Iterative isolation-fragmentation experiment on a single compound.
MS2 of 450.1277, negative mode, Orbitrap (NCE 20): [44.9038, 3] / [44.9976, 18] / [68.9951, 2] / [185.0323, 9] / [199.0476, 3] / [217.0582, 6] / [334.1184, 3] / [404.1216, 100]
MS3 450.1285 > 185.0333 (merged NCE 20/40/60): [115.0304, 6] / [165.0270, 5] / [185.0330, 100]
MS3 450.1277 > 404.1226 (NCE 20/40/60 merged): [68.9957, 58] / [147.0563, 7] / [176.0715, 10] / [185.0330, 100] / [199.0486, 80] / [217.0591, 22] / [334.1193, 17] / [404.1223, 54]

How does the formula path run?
C21H19F3N3O5- -(C13H15NO5)-> C8H4F3N2-
C21H19F3N3O5- -(CH2O2)-> C20H17F3N3O3-
Adduct: [M+HCOO]-
Formula: C20H18F3N3O3
Smiles: O=C(Cn1c(C(F)(F)F)nc2ccccc21)NCc1ccc2c(c1)OCCCO2
Name: N-[(3,4-DIHYDRO-2H-1,5-BENZODIOXEPIN-7-YL)METHYL]-2-[2-(TRIFLUOROMETHYL)-1H-1,3-BENZODIAZOL-1-YL]ACETAMIDE
